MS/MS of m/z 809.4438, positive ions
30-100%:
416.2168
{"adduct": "[2M+Na]+", "neutral_mass": "393.2277", "formula": "C21H27N7O", "fragments": "416.2168 C21H27N7NaO+", "instrument": "Bruker timsTOF Pro 2", "collision_energy": "40 eV", "ccs": "281.1"}
